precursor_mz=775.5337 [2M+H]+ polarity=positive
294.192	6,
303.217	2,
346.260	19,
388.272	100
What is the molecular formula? C21H33N5O2. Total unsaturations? 8. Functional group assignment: amide, piperazine. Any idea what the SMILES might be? c1(N2CCN(C(C)=O)C3(CCCCC3)C2)nnc(C2CC2)n1CC1CCCO1. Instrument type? Bruker timsTOF Pro 2. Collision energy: 20/40/60 eV combined. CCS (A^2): 280.9.
